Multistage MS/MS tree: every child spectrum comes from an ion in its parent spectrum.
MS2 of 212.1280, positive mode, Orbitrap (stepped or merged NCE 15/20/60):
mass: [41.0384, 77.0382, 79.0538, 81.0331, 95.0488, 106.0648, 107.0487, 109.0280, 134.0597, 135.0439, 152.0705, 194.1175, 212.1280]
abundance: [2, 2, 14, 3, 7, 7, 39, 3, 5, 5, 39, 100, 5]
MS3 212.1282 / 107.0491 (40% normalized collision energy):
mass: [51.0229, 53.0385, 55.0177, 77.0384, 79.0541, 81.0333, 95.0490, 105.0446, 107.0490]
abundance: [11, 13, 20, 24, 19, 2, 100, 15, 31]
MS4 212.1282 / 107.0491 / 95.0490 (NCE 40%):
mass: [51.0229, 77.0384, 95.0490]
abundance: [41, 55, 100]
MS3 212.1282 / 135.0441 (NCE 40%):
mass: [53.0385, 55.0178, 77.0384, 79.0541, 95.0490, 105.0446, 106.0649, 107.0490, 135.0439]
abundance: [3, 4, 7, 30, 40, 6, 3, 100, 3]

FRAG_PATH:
C11H18NO3+, minus C4H11NO2 gives C7H7O+, minus C gives C6H7O+
C11H18NO3+, minus C3H11NO gives C8H7O2+
Which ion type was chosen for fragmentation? [M+H]+. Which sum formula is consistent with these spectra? C11H17NO3. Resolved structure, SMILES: OC(CNC(C)C)c1ccc(O)c(O)c1. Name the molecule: Isoproterenol.
